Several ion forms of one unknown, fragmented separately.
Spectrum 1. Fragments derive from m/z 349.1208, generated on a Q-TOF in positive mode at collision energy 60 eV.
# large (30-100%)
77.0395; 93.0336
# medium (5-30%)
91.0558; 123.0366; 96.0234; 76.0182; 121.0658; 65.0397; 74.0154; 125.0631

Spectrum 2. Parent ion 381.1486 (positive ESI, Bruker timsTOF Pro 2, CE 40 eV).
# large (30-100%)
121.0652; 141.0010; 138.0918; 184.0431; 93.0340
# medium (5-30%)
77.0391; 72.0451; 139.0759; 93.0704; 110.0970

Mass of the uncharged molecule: 380.1397 from 349.1208 as [M+H-CH3OH]+; 380.1413 from 381.1486 as [M+H]+.
1. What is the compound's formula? C18H24N2O5S
2. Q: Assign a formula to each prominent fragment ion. from the [M+H-CH3OH]+ precursor, 121.0658 C8H9O+; 93.0336 C6H5O+; 91.0558 C7H7+; 77.0395 C6H5+; 65.0397 C5H5+
3. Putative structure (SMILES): C1(NC(=O)C(C)NS(=O)(=O)c2ccccc2)C2CCC(C2)C1C(=O)OC
4. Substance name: methyl (1RS,2SR,3RS,4SR)-3-[(2S)-2-benzenesulfonamidopropanamido]bicyclo[2.2.1]heptane-2-carboxylate
